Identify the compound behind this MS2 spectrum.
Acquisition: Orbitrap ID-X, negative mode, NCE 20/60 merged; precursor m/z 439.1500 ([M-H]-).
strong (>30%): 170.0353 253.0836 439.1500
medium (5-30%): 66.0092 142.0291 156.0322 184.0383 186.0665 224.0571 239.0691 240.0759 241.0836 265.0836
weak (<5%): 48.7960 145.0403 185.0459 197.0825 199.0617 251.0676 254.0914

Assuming [M-H]-, what neutral mass results? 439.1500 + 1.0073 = 440.1573 Da.
There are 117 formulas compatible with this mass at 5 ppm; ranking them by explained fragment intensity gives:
C22H19F3N6O +0.1 ppm, 99%
C17H25N6O6P -0.1 ppm, 99%
C18H25ClN6O5 -0.5 ppm, 99%
Fragment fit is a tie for C22H19F3N6O and C17H25N6O6P. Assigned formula C22H19F3N6O (+0.1 ppm, RDBE 15).
Peak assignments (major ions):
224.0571 C11H6N5O-, loss of C11H12F3N
184.0383 C9H5F3N-, loss of C13H13N5O
Substructure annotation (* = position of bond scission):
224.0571 *c1nnc(-c2n[nH]c(=O)c3ccccc23)n1C
Confirmed: Cn1c(-c2n[nH]c(=O)c3ccccc23)nnc1N1CCC(c2ccc(C(F)(F)F)cc2)C1 (C22H19F3N6O).
Because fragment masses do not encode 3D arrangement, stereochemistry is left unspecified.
